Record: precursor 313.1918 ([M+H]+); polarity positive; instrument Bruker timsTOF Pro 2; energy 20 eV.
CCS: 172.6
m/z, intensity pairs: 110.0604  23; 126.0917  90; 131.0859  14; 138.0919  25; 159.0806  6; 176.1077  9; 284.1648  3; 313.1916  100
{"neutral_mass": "312.1838", "fragments": "284.1648 C18H22NO2+, 176.1077 C11H14NO+, 159.0806 C11H11O+, 138.0919 C8H12NO+, 131.0859 C10H11+, 126.0917 C7H12NO+, 110.0604 C6H8NO+", "formula": "C19H24N2O2", "smiles": "CCc1noc(CC)c1CNC(=O)C1CCc2ccccc2C1", "name": "N-[(3,5-diethyl-1,2-oxazol-4-yl)methyl]-1,2,3,4-tetrahydronaphthalene-2-carboxamide"}
